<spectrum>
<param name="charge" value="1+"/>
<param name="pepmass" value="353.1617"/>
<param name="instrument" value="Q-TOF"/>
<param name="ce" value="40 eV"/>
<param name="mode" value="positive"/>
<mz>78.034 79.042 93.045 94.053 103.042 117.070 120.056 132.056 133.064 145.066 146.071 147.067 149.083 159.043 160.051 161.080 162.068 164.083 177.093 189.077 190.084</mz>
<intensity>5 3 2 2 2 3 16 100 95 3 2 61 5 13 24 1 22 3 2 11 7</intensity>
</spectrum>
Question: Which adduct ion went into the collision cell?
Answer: [M+H]+
Question: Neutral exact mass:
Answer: 352.1535
Question: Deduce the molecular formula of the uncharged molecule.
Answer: C19H20N4O3
Question: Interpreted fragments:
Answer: 160.051 C8H6N3O+; 147.067 C7H7N4+; 133.064 C9H9O+; 132.056 C7H6N3+; 120.056 C6H6N3+
Question: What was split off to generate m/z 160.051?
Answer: C11H15NO2
Question: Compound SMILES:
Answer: CC=Cc1ccc(OCC(=O)NCc2nnc3ccccn23)c(OC)c1
Question: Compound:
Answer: 2-[2-methoxy-4-(prop-1-en-1-yl)phenoxy]-N-({[1,2,4]triazolo[4,3-a]pyridin-3-yl}methyl)acetamide
